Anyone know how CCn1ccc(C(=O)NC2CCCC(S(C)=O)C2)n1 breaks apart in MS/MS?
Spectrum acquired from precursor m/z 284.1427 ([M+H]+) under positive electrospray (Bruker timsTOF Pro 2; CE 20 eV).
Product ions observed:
123.056 ... 180 "C6H7N2O+"
140.083 ... 226 "C6H10N3O+"
220.146 ... 999 "C12H18N3O+"
284.144 ... 112 "C13H22N3O2S+"
Ion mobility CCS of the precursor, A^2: 163.5
